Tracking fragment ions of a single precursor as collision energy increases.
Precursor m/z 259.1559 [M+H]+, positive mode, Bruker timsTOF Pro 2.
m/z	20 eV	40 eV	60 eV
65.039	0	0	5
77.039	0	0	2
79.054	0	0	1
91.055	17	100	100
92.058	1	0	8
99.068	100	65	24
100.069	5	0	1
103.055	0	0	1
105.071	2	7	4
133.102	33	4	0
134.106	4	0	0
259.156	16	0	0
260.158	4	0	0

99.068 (C3H7N4+) rules the low-energy spectrum, and 91.055 (C7H7+) rules the high-energy one.
Fragments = 133.102 C10H13+; 99.068 C3H7N4+; 91.055 C7H7+
Formula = C14H18N4O
Smiles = CC(C)C(C(=O)Nc1nncn1C)c1ccccc1
